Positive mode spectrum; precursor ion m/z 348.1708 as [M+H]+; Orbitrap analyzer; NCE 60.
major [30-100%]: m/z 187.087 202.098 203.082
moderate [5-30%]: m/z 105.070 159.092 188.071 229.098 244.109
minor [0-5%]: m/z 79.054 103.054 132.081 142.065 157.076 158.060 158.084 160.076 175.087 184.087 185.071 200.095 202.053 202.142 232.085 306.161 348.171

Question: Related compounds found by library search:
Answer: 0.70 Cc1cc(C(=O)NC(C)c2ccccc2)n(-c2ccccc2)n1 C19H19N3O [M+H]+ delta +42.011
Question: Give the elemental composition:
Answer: C21H21N3O2
Question: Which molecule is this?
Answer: 7-ACETAMIDO-2-METHYL-N-(1-PHENYLETHYL)QUINOLINE-5-CARBOXAMIDE
Question: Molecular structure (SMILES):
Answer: CC(=O)Nc1cc(C(=O)NC(C)c2ccccc2)c2ccc(C)nc2c1
